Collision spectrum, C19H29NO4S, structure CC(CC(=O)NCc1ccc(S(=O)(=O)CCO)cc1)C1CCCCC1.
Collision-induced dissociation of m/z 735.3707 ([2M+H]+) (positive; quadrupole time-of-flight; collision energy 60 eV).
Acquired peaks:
91.053 / 3 C7H7+
106.065 / 4 C7H8N+
107.050 / 8 C7H7O+
148.076 / 3 C9H10NO+
199.043 / 7 C9H11O3S+
203.109 / 9
258.187 / 5 C17H24NO+
260.199 / 8 C17H26NO+
274.178 / 5
274.187 / 3
368.189 / 100 C19H30NO4S+
CCS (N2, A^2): 271.9
